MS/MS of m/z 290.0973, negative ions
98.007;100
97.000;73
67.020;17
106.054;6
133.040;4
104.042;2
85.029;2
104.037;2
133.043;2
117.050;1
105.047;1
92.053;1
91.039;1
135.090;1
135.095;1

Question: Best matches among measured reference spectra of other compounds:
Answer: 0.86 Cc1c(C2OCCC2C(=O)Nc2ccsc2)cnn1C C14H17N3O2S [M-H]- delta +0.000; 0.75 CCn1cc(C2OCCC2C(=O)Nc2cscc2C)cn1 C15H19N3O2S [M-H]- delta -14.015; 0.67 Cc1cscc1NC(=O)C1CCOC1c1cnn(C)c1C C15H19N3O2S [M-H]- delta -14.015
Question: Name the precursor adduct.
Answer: [M-H]-
Question: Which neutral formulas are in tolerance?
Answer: C9H20F2NO5P (-0.5 ppm), C14H17N3O2S (+1.5 ppm), C9H12F3N7O (-3.3 ppm), C12H19FNO4P (+3.4 ppm), C9H18ClN7S (+4.4 ppm); 36 CHNOPSFCl formulas within 10 ppm
Question: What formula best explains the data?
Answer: C14H17N3O2S
Question: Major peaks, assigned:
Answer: 98.007 C4H4NS-; 97.000 C4H3NS-; 67.020 C4H3O-
Question: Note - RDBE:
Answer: 8
Question: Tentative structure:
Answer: CCn1cc(C2OCCC2C(=O)Nc2ccsc2)cn1
Question: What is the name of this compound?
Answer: (2S,3S)-2-(1-ethyl-1H-pyrazol-4-yl)-N-(thiophen-3-yl)oxolane-3-carboxamide
Question: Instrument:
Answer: Bruker timsTOF Pro 2
Question: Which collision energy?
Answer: 60 eV
Question: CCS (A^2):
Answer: 171.0
